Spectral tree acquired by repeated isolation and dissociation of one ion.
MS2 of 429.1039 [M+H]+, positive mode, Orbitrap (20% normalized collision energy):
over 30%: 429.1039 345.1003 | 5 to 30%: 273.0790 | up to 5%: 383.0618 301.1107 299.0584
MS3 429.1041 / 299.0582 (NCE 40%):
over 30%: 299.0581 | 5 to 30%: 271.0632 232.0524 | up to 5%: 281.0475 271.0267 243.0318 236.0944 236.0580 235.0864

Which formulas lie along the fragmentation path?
C22H22ClN2O3S+, minus C6H10OS gives C16H12ClN2O2+
Q: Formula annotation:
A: C22H21ClN2O3S
Q: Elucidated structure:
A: CCOC(=O)C1=C(N)N(c2ccc(Cl)cc2)C2=C(C(=O)CCC2)C1c1cccs1
